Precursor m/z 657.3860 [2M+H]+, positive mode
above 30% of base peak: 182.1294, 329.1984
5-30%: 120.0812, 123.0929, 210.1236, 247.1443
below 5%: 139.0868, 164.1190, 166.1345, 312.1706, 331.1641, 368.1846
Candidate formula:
C18H24N4O2
How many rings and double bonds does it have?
9
Write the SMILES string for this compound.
Cn1cc(C2(C)CN(C(=O)C(N)Cc3ccccc3)CCO2)cn1
Which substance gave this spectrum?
(2S)-2-amino-1-[2-methyl-2-(1-methyl-1H-pyrazol-4-yl)morpholin-4-yl]-3-phenylpropan-1-one
Instrument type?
Bruker timsTOF Pro 2
Collision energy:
20/40/60 eV combined
Collision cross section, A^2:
248.1
